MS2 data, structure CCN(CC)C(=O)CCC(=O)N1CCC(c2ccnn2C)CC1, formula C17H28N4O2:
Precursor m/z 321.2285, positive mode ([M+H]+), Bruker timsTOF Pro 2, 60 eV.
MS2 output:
<pre>
72.0446 : 761
74.0965 : 151
84.0811 : 304
94.0650 : 180
95.0606 : 999
100.0395 : 263
100.0759 : 913
107.0605 : 273
108.0808 : 195
109.0760 : 341
121.0764 : 680
128.0709 : 288
128.1075 : 912
133.0762 : 199
149.1073 : 549
156.1022 : 380
164.0827 : 480
166.1338 : 301
192.1131 : 380
220.1436 : 191
</pre>
Ion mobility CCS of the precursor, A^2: 185.9
